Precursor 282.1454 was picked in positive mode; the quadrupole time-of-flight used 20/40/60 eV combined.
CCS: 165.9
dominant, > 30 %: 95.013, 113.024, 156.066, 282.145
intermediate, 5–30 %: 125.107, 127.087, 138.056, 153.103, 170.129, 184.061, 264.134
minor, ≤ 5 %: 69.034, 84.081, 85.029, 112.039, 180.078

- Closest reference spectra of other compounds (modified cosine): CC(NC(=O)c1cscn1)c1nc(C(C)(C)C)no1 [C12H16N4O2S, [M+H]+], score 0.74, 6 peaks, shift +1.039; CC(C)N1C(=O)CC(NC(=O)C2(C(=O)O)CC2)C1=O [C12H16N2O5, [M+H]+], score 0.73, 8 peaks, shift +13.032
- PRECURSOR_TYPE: [M+H]+
- Possible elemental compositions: C13H19N3O4 (+2.0 ppm), C12H24ClNO4 (-4.5 ppm), C11H24FN3S2 (-5.1 ppm), C13H19F4NO (-7.7 ppm); 17 CHNOPSFCl formulas within 10 ppm
- What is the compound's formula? C13H19N3O4
- Main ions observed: 264.134 C13H18N3O3+, 170.129 C8H16N3O+, 156.066 C7H10NO3+, 153.103 C8H13N2O+, 138.056 C7H8NO2+, 125.107 C7H13N2+, 113.024 C5H5O3+, 95.013 C5H3O2+
- Neutral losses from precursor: H2O (water) to 264.134
- Name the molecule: 1-{[1-(3-tert-butyl-1,2,4-oxadiazol-5-yl)ethyl]carbamoyl}cyclopropane-1-carboxylic acid
- Top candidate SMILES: n1oc(C(C)NC(=O)C2(C(=O)O)CC2)nc1C(C)(C)C
